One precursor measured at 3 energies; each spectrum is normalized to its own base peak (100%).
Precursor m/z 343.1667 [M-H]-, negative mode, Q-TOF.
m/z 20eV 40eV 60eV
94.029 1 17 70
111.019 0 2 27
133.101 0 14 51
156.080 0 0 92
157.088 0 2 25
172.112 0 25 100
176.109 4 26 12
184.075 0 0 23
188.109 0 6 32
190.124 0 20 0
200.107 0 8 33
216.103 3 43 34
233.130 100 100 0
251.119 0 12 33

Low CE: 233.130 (C13H17N2O2-) most intense. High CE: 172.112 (C12H14N-) most intense.
Q: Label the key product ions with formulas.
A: 251.119 C16H15N2O-; 233.130 C13H17N2O2-; 216.103 C13H14NO2-; 200.107 C13H14NO-; 190.124 C12H16NO-; 188.109 C12H14NO-; 184.075 C12H10NO-; 176.109 C11H14NO-
Q: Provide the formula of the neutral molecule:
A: C19H24N2O4
Q: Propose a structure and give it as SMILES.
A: C#CCC(NC(=O)CNC(=O)c1ccc(C(C)(C)C)cc1)C(=O)OC
